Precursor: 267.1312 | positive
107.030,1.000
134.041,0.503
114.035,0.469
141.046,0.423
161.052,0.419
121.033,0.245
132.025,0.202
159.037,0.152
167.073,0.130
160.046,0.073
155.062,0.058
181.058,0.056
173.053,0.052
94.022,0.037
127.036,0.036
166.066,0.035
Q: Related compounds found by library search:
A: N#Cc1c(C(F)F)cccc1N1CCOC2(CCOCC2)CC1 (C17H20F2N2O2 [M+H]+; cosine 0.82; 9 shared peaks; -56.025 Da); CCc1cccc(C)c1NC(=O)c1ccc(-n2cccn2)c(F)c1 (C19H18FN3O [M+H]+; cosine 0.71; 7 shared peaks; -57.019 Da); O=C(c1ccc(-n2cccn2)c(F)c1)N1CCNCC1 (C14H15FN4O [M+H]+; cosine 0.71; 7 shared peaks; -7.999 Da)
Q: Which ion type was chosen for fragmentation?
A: [M+H]+
Q: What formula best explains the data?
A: C14H16F2N2O
Q: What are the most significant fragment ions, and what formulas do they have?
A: 181.058 C9H7F2N2+; 167.073 C12H9N+; 127.036 C7H5F2+
Q: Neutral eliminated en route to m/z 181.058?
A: C5H10O
Q: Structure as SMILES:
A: COC1CCN(c2cccc(C(F)F)c2C#N)CC1
Q: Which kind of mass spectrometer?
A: Bruker timsTOF Pro 2
Q: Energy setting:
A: 60 eV
Q: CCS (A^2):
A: 157.1
